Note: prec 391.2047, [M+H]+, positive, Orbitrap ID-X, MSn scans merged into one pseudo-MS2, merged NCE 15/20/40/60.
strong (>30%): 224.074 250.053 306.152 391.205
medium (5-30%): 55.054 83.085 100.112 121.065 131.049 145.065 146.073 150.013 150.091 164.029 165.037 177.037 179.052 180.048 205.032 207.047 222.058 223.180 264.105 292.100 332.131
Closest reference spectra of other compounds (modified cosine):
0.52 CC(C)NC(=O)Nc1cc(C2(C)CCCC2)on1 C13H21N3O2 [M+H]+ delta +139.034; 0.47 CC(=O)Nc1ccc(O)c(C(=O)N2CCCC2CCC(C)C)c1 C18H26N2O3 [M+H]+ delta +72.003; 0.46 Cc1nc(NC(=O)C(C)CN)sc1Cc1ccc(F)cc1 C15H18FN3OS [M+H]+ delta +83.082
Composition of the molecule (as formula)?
C21H30N2O3S
Which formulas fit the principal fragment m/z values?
306.152 C17H24NO2S+; 250.053 C12H12NO3S+; 224.074 C11H14NO2S+; 207.047 C11H11O2S+; 100.112 C6H14N+
What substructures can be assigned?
amide; lactam; methoxy; thioether; benzene ring
SMILES:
COc1ccccc1C1C(C(=O)NC(C)C)SCC(=O)N1C1CCCCC1
